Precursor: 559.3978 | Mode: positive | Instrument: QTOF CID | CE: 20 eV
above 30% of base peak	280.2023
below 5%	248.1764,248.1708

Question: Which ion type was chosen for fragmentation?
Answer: [2M+H]+
Question: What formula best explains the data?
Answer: C15H25N3O2
Question: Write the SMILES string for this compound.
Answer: COC1(CNC(=O)C(C)Cc2c(C)n[nH]c2C)CCC1
